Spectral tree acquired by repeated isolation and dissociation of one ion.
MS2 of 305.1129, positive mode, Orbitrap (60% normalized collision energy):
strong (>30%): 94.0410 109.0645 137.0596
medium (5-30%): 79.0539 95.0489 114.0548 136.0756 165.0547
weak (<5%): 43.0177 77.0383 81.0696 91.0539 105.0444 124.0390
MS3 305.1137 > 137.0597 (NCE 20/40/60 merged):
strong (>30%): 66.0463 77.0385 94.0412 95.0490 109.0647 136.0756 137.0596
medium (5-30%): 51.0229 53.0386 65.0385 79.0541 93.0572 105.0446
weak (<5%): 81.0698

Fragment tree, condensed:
C15H17N2O5+ -(C7H8N2O3)-> C8H9O2+
adduct	[M+H]+
formula	C15H16N2O5
smiles	COc1ccc(C(NC(=O)Cc2cc(C)on2)C(=O)O)cc1
